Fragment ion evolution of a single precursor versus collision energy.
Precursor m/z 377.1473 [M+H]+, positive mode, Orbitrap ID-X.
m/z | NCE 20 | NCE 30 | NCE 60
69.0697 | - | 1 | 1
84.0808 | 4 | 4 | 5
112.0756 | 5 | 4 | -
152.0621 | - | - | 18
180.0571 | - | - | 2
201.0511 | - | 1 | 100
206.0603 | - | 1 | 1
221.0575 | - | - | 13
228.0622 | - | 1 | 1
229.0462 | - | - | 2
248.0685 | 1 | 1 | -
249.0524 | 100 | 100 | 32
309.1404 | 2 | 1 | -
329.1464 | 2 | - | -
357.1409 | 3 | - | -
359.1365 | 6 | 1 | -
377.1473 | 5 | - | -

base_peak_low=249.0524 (C14H8F3O+); base_peak_high=201.0511 (C13H7F2+)
- Identify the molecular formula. C20H19F3N2O2
- Give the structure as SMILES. O=C(NC1CCCCNC1=O)c1ccccc1-c1ccc(C(F)(F)F)cc1
